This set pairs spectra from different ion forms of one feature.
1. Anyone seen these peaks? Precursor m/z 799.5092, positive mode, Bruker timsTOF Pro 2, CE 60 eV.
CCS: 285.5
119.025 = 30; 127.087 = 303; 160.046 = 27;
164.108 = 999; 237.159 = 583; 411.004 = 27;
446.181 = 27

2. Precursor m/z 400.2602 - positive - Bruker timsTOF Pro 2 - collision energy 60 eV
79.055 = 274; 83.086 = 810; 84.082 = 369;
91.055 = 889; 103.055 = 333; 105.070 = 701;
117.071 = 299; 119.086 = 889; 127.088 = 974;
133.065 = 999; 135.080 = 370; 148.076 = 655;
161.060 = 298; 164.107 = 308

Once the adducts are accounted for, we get 399.2510 from 799.5092 as [2M+H]+, 399.2529 from 400.2602 as [M+H]+.
Formula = C23H33N3O3
Fragments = from the [2M+H]+ precursor, 237.159 C13H21N2O2+; 164.108 C10H14NO+; 127.087 C6H11N2O+
Smiles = CC1=C(c2ccco2)CN(C(=O)NC2CCN(C(=O)C3CCCCC3)CC2)CC1
